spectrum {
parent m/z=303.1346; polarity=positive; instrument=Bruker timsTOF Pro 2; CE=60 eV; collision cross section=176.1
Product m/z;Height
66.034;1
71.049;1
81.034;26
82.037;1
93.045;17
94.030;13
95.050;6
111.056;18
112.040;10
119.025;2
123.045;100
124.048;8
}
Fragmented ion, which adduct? [M+H]+
Neutral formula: C16H18N2O4
Molecular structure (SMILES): Cc1cc(C(=O)Nc2ccnc(OC3CCOC3)c2)c(C)o1
